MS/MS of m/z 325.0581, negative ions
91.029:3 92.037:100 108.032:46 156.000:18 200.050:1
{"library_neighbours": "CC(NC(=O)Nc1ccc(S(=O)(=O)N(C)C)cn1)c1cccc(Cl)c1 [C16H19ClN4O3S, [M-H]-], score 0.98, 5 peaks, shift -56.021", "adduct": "[M-H]-", "neutral_mass": "326.0660", "formula": "C10H13F3N4O3S", "fragments": "91.029 C5H3N2-", "smiles": "CN(C)S(=O)(=O)c1ccc(NC(=O)NCC(F)(F)F)nc1", "instrument": "Bruker timsTOF Pro 2", "collision_energy": "60 eV", "ccs": "181.6"}
